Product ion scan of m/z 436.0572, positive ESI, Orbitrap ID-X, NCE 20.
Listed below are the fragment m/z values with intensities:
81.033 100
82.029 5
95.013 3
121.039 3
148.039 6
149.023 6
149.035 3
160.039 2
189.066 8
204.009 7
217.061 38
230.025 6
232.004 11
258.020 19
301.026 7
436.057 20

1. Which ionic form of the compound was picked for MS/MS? [M+H]+
2. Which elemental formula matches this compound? C19H12F3N3O4S
3. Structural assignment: O=C(c1cc(-c2ccco2)on1)N1CC(Oc2nc3c(C(F)(F)F)cccc3s2)C1
